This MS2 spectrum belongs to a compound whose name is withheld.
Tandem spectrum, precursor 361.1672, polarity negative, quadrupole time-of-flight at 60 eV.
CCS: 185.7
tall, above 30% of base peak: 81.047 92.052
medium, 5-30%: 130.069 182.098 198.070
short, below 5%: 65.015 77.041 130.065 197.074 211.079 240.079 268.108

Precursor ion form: [M-H]-
Molecular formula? C21H22N4O2
Best-matching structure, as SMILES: CCNC(=O)c1cccc(CNC(=O)c2cnc(C)n2-c2ccccc2)c1
Substance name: N-{[3-(ethylcarbamoyl)phenyl]methyl}-2-methyl-1-phenyl-1H-imidazole-5-carboxamide
